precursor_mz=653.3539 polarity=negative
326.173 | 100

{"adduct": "[2M-H]-", "formula": "C16H21N7O", "fragments": "326.173 C16H20N7O-", "rdbe": "10", "instrument": "Bruker timsTOF Pro 2", "collision_energy": "40 eV", "ccs": "256.4"}
